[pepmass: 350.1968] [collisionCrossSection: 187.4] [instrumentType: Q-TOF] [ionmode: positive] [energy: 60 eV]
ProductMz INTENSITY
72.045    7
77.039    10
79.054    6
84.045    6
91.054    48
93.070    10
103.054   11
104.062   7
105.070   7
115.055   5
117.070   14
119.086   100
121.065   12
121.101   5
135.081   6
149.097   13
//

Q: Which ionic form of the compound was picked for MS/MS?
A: [M+H]+
Q: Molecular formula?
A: C19H27NO5
Q: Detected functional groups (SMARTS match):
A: carboxylic acid, amide, benzene ring
Q: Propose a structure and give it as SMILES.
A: C(=O)(COc1c(C)cc(C)cc1C)N(CCC(=O)O)C1CCOCC1
Q: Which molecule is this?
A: 3-[N-(oxan-4-yl)-2-(2,4,6-trimethylphenoxy)acetamido]propanoic acid
